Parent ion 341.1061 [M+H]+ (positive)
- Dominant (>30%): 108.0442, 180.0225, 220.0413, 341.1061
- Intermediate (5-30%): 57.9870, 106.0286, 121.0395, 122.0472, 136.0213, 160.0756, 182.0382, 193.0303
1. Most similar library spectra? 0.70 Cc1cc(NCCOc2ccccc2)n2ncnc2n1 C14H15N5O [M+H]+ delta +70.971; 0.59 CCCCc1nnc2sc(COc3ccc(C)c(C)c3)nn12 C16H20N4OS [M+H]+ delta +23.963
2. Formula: C17H16N4O2S
3. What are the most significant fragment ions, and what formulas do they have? 220.0413 C9H8N4OS+
4. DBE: 12
5. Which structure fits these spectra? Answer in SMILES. Cc1ccc(OCc2nn3c(-c4ccoc4C)nnc3s2)cc1C
6. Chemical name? 6-[(3,4-dimethylphenoxy)methyl]-3-(2-methylfuran-3-yl)-[1,2,4]triazolo[3,4-b][1,3,4]thiadiazole
7. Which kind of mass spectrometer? Orbitrap ID-X, MSn scans merged into one pseudo-MS2
8. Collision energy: merged NCE 20/30/40/60
